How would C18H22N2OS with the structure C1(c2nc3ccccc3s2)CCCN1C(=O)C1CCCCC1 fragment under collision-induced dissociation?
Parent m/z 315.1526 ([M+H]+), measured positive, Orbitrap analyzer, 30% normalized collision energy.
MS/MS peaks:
55.054 5
70.065 66
83.085 66
111.080 4
136.022 37
188.053 57
205.079 100
315.152 30
